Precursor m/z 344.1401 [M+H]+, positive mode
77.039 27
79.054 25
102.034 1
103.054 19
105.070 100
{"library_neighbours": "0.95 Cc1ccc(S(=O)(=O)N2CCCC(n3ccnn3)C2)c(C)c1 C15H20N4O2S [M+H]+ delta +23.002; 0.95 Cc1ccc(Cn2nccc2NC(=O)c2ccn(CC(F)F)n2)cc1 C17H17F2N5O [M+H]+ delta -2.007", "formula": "C21H17N3O2", "diagnostic_ions": "77.039 = phenyl", "rdbe": "15", "smiles": "Cc1ccc(Cn2cccc(NC(=O)c3cccc(C#N)c3)c2=O)cc1", "instrument": "Bruker timsTOF Pro 2", "collision_energy": "60 eV", "ccs": "191.2"}
